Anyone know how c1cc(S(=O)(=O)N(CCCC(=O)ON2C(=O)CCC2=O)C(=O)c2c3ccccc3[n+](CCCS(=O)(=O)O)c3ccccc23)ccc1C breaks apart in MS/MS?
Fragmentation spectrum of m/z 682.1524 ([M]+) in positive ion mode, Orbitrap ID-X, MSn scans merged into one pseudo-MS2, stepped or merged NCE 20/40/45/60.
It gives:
strong (above 30% of base peak): [180.0808 208.0758 205.0761 245.1073 327.0797]
medium (5-30%): [123.0109 317.0714 231.0917 152.0620 243.0917 206.0601 244.0996 204.0809 218.0841 169.0649 216.0809]
